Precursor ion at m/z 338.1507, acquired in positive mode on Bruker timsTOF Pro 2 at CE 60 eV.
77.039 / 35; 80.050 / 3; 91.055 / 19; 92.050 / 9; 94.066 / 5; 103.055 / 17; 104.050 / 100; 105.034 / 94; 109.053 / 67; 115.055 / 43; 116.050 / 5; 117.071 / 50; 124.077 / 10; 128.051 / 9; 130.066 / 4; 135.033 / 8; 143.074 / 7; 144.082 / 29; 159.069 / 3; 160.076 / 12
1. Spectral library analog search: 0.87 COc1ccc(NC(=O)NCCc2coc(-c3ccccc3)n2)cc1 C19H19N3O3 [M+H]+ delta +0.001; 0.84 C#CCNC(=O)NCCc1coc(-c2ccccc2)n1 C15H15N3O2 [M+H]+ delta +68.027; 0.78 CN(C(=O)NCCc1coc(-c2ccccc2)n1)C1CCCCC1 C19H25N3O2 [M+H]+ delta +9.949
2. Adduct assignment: [M+H]+
3. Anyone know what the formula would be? C19H19N3O3
4. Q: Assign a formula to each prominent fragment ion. 109.053 C6H7NO+; 105.034 C7H5O+; 104.050 C7H6N+
5. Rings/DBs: 12
6. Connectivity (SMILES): COc1ccccc1NC(=O)NCCc1coc(-c2ccccc2)n1
